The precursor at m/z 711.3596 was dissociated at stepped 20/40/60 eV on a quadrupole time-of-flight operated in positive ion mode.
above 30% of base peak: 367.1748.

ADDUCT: [2M+Na]+
FORMULA: C18H24N4O3
